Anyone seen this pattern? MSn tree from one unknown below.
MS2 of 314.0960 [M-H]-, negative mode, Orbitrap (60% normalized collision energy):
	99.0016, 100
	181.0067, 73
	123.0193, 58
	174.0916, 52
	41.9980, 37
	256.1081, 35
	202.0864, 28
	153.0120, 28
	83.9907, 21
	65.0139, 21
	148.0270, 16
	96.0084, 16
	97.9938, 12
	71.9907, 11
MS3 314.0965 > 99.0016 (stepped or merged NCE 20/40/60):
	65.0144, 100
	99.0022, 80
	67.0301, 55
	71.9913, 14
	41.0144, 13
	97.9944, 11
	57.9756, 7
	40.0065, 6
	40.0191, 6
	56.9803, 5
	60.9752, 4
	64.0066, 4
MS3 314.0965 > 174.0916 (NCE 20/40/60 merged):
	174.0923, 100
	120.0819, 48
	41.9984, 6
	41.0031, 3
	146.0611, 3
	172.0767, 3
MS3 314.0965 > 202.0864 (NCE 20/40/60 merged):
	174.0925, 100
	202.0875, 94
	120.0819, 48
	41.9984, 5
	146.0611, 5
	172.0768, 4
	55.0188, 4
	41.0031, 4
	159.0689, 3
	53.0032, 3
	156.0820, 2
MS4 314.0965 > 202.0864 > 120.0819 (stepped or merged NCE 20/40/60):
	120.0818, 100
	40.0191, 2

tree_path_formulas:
C16H16N3O2S- -(C13H13NO2)-> C3H3N2S-
C16H16N3O2S- -(C5H4N2OS)-> C11H12NO-
C16H16N3O2S- -(C4H4N2S)-> C12H12NO2- -(C4H2O2)-> C8H10N-
Neutral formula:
C16H17N3O2S
Structure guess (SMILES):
C1C(=O)N(c2cc(C)cc(C)c2)CC1C(=O)Nc1nccs1
